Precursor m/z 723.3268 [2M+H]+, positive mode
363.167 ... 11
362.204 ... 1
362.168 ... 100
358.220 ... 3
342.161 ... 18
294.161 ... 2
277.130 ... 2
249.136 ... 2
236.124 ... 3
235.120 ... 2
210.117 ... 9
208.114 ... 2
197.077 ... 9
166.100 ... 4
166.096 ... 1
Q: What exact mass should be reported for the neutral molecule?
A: 361.1602
Q: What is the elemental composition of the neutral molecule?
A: C19H21F2N3O2
Q: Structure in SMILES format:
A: Cn1cc(C2CC2C(=O)NC2CCCc3cc(OC(F)F)ccc32)cn1
Q: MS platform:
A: Bruker timsTOF Pro 2
Q: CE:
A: 40 eV
Q: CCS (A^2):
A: 266.7
